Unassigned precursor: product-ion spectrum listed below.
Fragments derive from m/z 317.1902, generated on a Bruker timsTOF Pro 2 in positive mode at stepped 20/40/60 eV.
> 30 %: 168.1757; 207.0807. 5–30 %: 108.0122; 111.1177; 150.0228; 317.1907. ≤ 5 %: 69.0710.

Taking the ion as [M+H]+, the neutral mass is 317.1902 - 1.0073 = 316.1829 Da.
formula_candidates=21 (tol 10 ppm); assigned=C15H28N2O3S; error=+2.7 ppm; rdbe=3
Sub-formulas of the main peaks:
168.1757 C11H22N+, loss of C4H7NO3S
150.0228 C4H8NO3S+, loss of C11H21N
111.1177 C8H15+, loss of C7H14N2O3S
108.0122 C2H6NO2S+, loss of C13H23NO
Best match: C1CC(N(C(=O)CCNS(C)(=O)=O)C2CC2)CCC1CC [C15H28N2O3S]
